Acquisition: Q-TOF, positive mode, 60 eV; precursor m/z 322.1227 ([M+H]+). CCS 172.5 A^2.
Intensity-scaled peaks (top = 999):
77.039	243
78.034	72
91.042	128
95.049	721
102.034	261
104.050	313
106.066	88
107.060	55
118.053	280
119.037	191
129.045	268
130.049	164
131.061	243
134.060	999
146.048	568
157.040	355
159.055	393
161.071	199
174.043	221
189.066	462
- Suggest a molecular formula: C15H19N3O3S
- Determine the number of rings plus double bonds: 8
- functional_groups: ester; alcohol; methoxy; tertiary amine; thioether; pyridine; imidazole
- Structure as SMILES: COC(=O)c1cnc2c(CN3CCSCC3CO)cccn12
- What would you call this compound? methyl 8-{[3-(hydroxymethyl)thiomorpholin-4-yl]methyl}imidazo[1,2-a]pyridine-3-carboxylate
